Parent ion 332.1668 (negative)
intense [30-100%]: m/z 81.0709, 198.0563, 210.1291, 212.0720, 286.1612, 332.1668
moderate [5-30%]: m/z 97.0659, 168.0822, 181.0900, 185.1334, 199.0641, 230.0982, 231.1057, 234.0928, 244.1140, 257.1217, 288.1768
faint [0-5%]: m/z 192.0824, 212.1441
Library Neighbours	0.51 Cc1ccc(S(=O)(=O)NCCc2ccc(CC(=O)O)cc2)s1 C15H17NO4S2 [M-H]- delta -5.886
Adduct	[M-H]-
Neutral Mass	333.1729
Formula	C22H23NO2
Groups	benzene ring; pyridine
Smiles	CCCCc1c(O)cc(-c2ccccc2)n(Cc2ccccc2)c1=O
Instrument	Orbitrap ID-X
Collision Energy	45% (normalized)
